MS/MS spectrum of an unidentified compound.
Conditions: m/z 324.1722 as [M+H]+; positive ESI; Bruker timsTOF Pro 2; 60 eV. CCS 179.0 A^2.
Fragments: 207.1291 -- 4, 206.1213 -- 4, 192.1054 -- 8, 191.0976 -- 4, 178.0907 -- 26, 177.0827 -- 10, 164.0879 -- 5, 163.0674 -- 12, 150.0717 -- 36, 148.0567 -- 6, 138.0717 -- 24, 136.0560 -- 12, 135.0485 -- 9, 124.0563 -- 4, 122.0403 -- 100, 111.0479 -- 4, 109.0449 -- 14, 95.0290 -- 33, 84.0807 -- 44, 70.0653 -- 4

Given [M+H]+, one obtains M = 324.1722 - 1.0073 = 323.1649 Da.
Accurate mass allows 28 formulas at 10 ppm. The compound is C16H22FN3O3 (+1.2 ppm, 7 rings plus double bonds).
Sub-formulas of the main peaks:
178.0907 C10H11FN2+, loss of C6H12NO3
163.0674 C9H8FN2+, loss of C7H15NO3
150.0717 C9H9FN+, loss of C7H14N2O3
138.0717 C8H9FN+, loss of C8H14N2O3
136.0560 C8H7FN+, loss of C8H16N2O3
122.0403 C7H5FN+, loss of C9H18N2O3
109.0449 C7H6F+, loss of C9H17N3O3; fluorobenzyl
95.0290 C6H4F+, loss of C10H19N3O3
84.0807 C5H10N+, loss of C11H13FN2O3
With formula C16H22FN3O3, the structure that explains the spectrum is O=C(NC(C)C(=O)O)C(C)N1CCN(c2ccc(F)cc2)CC1.
